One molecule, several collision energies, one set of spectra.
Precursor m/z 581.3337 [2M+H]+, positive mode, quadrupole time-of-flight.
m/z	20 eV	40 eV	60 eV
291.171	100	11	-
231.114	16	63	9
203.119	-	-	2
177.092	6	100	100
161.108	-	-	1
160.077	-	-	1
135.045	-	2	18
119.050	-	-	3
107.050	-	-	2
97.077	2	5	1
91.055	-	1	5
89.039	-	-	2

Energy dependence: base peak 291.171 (C16H23N2O3+) at low CE -> 177.092 (C11H13O2+) at high CE.
Fragments	291.171 C16H23N2O3+; 231.114 C13H15N2O2+; 177.092 C11H13O2+; 135.045 C8H7O2+
Formula	C16H22N2O3
Smiles	CC(C)OCc1ccc(C(=O)N2CCNC(=O)CC2)cc1
